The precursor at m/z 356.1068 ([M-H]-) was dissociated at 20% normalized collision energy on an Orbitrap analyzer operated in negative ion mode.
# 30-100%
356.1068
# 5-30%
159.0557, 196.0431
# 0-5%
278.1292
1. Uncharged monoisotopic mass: 357.1147
2. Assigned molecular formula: C18H19N3O3S
3. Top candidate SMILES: c1cccc(NS(C)(=O)=O)c1C(C)NC(=O)c1cccc(CC#N)c1
